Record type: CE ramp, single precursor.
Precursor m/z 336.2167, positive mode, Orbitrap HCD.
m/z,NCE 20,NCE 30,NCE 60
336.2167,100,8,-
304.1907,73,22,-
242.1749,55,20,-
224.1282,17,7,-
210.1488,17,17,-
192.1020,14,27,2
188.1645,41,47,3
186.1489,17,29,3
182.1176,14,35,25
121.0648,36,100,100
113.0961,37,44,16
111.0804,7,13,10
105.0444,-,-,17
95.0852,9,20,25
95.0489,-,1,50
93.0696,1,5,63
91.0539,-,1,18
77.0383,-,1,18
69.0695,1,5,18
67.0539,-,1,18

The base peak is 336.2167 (C19H30NO4+) when the collision energy is low and 121.0648 (C8H9O+) when it is high.
Identify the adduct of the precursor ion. [M+H]+. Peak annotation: 304.1907 C18H26NO3+; 242.1749 C13H24NO3+; 224.1282 C12H18NO3+; 210.1488 C12H20NO2+; 192.1020 C11H14NO2+; 188.1645 C10H22NO2+; 186.1489 C10H20NO2+; 182.1176 C10H16NO2+. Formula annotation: C19H29NO4. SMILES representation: c1cccc(OC(C)C(=O)N(CCOC)CC2(C)CCOCC2)c1.
